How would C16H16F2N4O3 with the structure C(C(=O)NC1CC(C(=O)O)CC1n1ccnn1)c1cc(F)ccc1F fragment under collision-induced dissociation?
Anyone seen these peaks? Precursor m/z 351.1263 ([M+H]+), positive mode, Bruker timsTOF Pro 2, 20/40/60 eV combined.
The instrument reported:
s (30-100%): 82.065 [C5H8N+], 127.036 [C7H5F2+], 128.072 [C6H10NO2+], 351.127 [C16H17F2N4O3+]. m (5-30%): 169.098, 197.104 [C8H13N4O2+], 236.089 [C13H12F2NO+], 323.121.
